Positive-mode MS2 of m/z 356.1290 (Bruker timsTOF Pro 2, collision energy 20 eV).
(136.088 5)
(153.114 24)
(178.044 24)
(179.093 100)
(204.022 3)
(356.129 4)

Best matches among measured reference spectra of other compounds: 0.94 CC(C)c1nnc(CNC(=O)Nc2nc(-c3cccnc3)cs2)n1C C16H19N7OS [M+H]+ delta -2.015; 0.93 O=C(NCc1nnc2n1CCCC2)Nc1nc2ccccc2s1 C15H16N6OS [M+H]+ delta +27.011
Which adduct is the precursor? [M+H]+
Determine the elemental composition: C16H17N7OS
Molecular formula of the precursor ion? C16H18N7OS+
Which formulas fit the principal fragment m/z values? 179.093 C8H11N4O+; 178.044 C8H8N3S+; 153.114 C7H13N4+
Best-matching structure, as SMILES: Cn1c(CNC(=O)Nc2nc(-c3cccnc3)cs2)nnc1C1CC1
